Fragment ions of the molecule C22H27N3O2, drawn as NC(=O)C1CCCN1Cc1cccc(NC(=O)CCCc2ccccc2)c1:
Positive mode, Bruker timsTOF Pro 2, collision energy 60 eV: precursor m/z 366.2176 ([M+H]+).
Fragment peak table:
91.055 676 | 106.066 1000 | 115.055 220 | 116.062 178 | 117.071 532 | 129.071 149 | 131.086 827 | 159.081 349
Ion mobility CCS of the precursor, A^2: 184.9
